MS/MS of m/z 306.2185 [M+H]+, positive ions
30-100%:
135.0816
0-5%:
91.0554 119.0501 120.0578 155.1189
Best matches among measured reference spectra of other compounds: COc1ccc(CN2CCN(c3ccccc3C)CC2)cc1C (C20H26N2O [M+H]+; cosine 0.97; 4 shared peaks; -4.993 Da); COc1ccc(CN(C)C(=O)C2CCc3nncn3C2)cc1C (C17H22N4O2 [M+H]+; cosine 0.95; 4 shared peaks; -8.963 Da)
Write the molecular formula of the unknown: C17H27N3O2
Can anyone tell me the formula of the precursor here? C17H28N3O2+
Interpret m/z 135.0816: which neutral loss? C8H17N3O
Structurally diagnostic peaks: 91.0554 = benzyl/tropylium
Propose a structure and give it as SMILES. c1cc(CNC(=O)N2CCC(CN(C)C)C2)cc(C)c1OC
Instrument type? Bruker timsTOF Pro 2
CE: 40 eV
Collision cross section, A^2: 171.3
